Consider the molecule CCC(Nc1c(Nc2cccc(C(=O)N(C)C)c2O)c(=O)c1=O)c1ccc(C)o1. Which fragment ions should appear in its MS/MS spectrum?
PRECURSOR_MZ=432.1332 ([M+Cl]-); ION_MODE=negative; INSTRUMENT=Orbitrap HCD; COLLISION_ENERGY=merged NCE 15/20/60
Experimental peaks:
65.998	110	C3NO-
105.022	24
117.022	20
133.017	20
144.032	29
175.051	32	C9H7N2O2-
216.077	34	C11H10N3O2-
217.085	42	C11H11N3O2-
229.061	226	C12H9N2O3-
273.075	88
396.155	999	C21H22N3O5-
